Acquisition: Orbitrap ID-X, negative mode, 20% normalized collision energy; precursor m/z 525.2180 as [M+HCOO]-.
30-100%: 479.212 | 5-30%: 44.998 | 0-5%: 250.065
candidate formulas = C18H40Cl2FN4O3P (-0.2 ppm), C26H32N4O3S (+0.6 ppm), C18H33F5N4O3S (+0.9 ppm), C23H39ClF2N2S2 (-2.8 ppm), C26H35ClF2N2S (+4.3 ppm); 117 CHNOPSFCl formulas within 5 ppm
formula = C26H32N4O3S
name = 1-[(3,5-DIMETHYL-1-PHENYL-1H-PYRAZOL-4-YL)SULFONYL]-N-(2,4,6-TRIMETHYLPHENYL)PIPERIDINE-4-CARBOXAMIDE
smiles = Cc1cc(C)c(NC(=O)C2CCN(S(=O)(=O)c3c(C)nn(-c4ccccc4)c3C)CC2)c(C)c1
